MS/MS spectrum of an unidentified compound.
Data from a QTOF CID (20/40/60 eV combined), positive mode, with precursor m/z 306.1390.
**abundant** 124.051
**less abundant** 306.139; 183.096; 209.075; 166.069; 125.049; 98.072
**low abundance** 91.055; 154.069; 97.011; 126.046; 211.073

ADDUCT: [M+H]+
PRECURSOR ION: C14H20N5OS+
FORMULA: C14H19N5OS
GROUPS: amide; aniline nitrogen; pyrazole; thiazole
SMILES: Cc1nc2c(s1)CCCC2CNC(=O)c1cnn(C)c1N
